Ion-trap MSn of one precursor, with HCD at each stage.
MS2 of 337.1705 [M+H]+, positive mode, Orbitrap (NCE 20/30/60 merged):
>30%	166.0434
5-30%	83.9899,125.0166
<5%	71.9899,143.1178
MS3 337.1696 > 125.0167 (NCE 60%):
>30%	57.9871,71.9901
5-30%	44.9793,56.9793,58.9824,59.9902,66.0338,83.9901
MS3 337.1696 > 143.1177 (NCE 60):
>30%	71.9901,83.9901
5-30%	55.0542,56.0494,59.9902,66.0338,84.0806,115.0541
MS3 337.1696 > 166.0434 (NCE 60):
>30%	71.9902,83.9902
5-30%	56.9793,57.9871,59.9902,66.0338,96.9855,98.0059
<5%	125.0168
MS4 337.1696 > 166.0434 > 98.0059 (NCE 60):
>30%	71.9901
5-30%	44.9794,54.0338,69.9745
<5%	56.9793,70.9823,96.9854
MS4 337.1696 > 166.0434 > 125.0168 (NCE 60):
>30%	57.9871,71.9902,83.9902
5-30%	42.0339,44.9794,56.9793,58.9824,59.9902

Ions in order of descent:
C16H25N4O2S+ -(C9H17NO2)-> C7H8N3S+ -(C2H3N)-> C5H5N2S+
formula	C16H24N4O2S
smiles	Cc1nn2c(CNC3CCOC4(CCOCC4)C3)c(C)nc2s1
